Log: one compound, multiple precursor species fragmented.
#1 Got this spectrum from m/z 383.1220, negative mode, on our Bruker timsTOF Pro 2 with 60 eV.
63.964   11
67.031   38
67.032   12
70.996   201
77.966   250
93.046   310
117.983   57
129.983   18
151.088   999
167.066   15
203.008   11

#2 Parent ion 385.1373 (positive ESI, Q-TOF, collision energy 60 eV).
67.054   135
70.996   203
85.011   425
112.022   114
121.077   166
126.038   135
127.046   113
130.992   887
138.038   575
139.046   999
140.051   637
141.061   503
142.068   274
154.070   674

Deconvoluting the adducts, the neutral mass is 384.1293 from 383.1220 as [M-H]-; 384.1300 from 385.1373 as [M+H]+.
What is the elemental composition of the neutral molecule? C16H24N4O3S2. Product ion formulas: from the [M+H]+ precursor, 154.070 C8H12NS+, 141.061 C7H11NS+, 139.046 C7H9NS+, 138.038 C7H8NS+, 130.992 C3H3N2O2S+. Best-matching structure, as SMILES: CC(C)c1nc(CCNS(=O)(=O)c2cnn(C3CCOCC3)c2)cs1.
